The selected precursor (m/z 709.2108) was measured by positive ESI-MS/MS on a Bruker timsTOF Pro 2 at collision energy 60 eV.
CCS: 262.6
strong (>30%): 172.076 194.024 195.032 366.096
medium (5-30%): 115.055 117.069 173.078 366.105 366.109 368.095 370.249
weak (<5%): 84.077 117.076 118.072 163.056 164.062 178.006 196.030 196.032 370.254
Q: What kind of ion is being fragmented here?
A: [2M+Na]+
Q: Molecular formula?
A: C16H17N5O2S
Q: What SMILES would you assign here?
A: c1ccc(-c2cnc(C(C)Sc3nnc(C)n3CC(N)=O)o2)cc1
